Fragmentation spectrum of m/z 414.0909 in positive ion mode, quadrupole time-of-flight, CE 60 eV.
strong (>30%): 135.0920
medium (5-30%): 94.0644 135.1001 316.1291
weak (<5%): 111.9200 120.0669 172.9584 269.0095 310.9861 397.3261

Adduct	[M+Na]+
Neutral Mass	391.1011
Precursor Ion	C18H16ClF2N5NaO+
Fragments	135.0920 C8H11N2+, 94.0644 C6H8N+
Formula	C18H16ClF2N5O
Rdbe	12
Groups	aniline nitrogen; benzene ring; pyrazole; aryl fluoride; aryl chloride
Smiles	c1cc(-n2ncc(NC3CCCc4c3cnn4C)c(Cl)c2=O)c(F)cc1F
